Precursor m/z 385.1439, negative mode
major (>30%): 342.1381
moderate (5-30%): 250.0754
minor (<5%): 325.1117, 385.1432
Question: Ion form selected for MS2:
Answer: [M-H]-
Question: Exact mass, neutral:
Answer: 386.1510
Question: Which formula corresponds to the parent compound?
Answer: C20H23ClN4O2
Question: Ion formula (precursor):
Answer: C20H22ClN4O2-
Question: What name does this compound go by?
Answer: 2-(carbamoylamino)-N-[1-(4-chlorophenyl)pyrrolidin-3-yl]-3-phenylpropanamide
Question: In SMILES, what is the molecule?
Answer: NC(=O)NC(Cc1ccccc1)C(=O)NC1CCN(c2ccc(Cl)cc2)C1
Question: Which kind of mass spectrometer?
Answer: Bruker timsTOF Pro 2
Question: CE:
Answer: 20 eV
Question: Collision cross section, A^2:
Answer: 199.3
